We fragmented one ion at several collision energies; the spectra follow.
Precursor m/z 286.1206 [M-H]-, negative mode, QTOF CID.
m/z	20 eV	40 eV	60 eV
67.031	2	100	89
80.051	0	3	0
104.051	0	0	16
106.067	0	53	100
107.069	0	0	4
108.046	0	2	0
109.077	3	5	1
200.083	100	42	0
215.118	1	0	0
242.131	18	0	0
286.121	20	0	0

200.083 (C11H10N3O-) dominates at low energy and 106.067 (C7H8N-) at high energy.
Fragments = 242.131 C14H16N3O-; 200.083 C11H10N3O-; 106.067 C7H8N-; 104.051 C7H6N-; 67.031 C3H3N2-
Formula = C15H17N3O3
Smiles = Cc1ccc(NC(=O)c2cnn(C(C)C)c2)cc1C(=O)O
Name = 2-methyl-5-[1-(propan-2-yl)-1H-pyrazole-4-amido]benzoic acid
